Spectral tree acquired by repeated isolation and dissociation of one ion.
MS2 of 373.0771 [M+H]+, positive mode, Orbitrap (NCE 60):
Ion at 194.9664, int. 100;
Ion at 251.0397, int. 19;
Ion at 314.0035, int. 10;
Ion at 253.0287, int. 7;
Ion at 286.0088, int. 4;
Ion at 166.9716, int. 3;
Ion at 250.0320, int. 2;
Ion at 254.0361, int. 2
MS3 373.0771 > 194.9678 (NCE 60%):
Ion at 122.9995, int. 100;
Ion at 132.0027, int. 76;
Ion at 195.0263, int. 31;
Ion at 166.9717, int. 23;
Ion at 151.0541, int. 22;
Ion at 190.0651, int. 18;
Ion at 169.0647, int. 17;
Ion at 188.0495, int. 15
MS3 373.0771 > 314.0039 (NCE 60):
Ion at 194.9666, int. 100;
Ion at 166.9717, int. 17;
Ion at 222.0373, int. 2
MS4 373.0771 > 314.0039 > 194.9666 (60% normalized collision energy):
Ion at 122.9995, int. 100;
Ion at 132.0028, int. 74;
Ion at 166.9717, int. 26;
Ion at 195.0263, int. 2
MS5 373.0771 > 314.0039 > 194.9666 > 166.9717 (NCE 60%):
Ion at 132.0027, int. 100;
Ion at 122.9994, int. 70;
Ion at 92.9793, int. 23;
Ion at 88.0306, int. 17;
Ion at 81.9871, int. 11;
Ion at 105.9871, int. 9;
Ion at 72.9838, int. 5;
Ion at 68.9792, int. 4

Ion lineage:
C19H18ClN2O2S+ -(C10H14N2O)-> C9H4ClOS+
C19H18ClN2O2S+ -(C3H9N)-> C16H9ClNO2S+ -(C7H5NO)-> C9H4ClOS+ -(CO)-> C8H4ClS+
{"formula": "C19H17ClN2O2S", "smiles": "CC(C)NC(=O)c1cccc(NC(=O)c2sc3ccccc3c2Cl)c1"}
